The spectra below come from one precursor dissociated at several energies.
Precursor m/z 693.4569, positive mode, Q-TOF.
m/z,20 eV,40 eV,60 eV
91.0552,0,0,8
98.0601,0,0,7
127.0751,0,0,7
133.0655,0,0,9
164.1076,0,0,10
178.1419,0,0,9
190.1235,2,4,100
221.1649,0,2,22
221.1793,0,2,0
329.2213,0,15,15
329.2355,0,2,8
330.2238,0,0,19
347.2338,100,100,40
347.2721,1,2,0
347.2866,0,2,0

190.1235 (C12H16NO+) becomes the base peak at high energy, while 347.2338 (C20H31N2O3+) holds that role at low energy.
1. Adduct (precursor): [2M+H]+
2. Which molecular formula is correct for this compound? C20H30N2O3
3. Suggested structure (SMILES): CN(CC1OCCN(C)C1c1ccccc1)C(=O)C1CCC(O)CC1
